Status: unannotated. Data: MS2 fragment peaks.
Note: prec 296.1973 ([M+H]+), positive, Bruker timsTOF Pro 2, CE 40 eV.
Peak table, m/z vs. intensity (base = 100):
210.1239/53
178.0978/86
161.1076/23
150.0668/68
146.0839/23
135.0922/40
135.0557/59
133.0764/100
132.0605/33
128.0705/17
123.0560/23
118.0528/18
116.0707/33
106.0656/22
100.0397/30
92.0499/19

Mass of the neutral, [M+H]+ basis: 296.1973 - 1.0073 = 295.1900 Da
Neutral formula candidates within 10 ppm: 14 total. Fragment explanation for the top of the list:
C15H25N3O3 +1.5 ppm, 95%
C8H22FN9O2 +6.7 ppm, 44%
C13H22FN7 -6.9 ppm, 51%
C15H25N3O3 explains m/z 210.1239 as C10H16N3O2+, a fragment for which C13H22FN7 has no subformula.
C15H25N3O3 explains the most fragment signal, so it is taken as the formula (+1.5 ppm, 5 rings plus double bonds).
Candidate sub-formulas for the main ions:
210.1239 C10H16N3O2+, loss of C5H10O
178.0978 C9H12N3O+, loss of C6H14O2
150.0668 C7H8N3O+, loss of C8H18O2
135.0922 C8H11N2+, loss of C7H15NO3
135.0557 C7H7N2O+, loss of C8H19NO2
133.0764 C8H9N2+, loss of C7H17NO3
123.0560 C6H7N2O+, loss of C9H19NO2
116.0707 C5H10NO2+, loss of C10H16N2O
100.0397 C4H6NO2+, loss of C11H20N2O
Observed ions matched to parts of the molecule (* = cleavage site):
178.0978 *N(*)C(=O)c1c(C2CCC2)cnn1C
150.0668 *c1cnn(C)c1C(=O)N(*)CC
135.0922 *c1c(C2CCC2)cnn1C
133.0764 *c1c(C2CCC2)cnn1C
The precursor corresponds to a C15H25N3O3 species with structure CCN(CC(OC)OC)C(=O)c1c(C2CCC2)cnn1C.
